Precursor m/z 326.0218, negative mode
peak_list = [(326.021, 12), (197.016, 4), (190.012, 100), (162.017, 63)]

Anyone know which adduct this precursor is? [M-H]-. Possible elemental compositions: C13H8F3N3O2S (+0.4 ppm), C18H6ClN5 (-6.4 ppm), C18H8ClF2NO (+8.6 ppm); 90 CHNOPSFCl formulas within 10 ppm. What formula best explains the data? C13H8F3N3O2S. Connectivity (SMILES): O=c1c(C(F)(F)F)cccn1Cc1nc(-c2ccsc2)no1. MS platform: Bruker timsTOF Pro 2. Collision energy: 20 eV. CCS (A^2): 166.6.
